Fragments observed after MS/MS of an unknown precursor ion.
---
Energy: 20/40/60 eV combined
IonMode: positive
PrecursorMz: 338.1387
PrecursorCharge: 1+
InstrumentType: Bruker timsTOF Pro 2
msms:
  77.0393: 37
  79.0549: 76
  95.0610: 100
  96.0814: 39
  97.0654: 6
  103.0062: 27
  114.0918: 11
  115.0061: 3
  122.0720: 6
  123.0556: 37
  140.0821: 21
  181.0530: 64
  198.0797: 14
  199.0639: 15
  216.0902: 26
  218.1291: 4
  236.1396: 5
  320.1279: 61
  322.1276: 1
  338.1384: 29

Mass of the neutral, [M+H]+ basis: 338.1387 - 1.0073 = 337.1314 Da
57 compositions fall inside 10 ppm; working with C15H20ClN5O2 (+2.6 ppm; RDBE 8).
What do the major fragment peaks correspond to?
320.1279 C15H19ClN5O+, loss of water (H2O)
216.0902 C9H15ClN3O+, loss of C6H6N2O
181.0530 C9H10ClN2+, loss of C6H11N3O2
123.0556 C6H7N2O+, loss of C9H14ClN3O
103.0062 C3H4ClN2+, loss of C12H17N3O2
96.0814 C6H10N+, loss of C9H11ClN4O2
95.0610 C5H7N2+, loss of C10H14ClN3O2
79.0549 C6H7+, loss of C9H14ClN5O2
77.0393 C6H5+, loss of C9H16ClN5O2
Structural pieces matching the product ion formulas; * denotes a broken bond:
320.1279 *C1CC(Cn2cc(Cl)cn2)CC1NC(=O)Cc1cc(C)[nH]n1
216.0902 *NC1CC(Cn2cc(Cl)cn2)CC1O
181.0530 *C1CC(Cn2cc(Cl)cn2)CC1*
123.0556 *C(=O)Cc1cc(C)[nH]n1
Correct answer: Cc1cc(CC(=O)NC2CC(Cn3cc(Cl)cn3)CC2O)n[nH]1 with formula C15H20ClN5O2
